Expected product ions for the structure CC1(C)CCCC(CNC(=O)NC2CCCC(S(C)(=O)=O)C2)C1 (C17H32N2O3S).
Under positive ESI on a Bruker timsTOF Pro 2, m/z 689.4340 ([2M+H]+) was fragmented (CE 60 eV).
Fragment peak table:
**Strong (over 30%)** 178.0900 [C7H16NO2S+]
**Medium (5 to 30%)** 142.1578 [C9H20N+], 265.2289 [C16H29N2O+], 345.2200 [C17H33N2O3S+]
**Weak (up to 5%)** 81.0702 [C6H9+], 98.0972 [C6H12N+], 161.0612, 265.2336
Ion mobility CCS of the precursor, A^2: 270.6
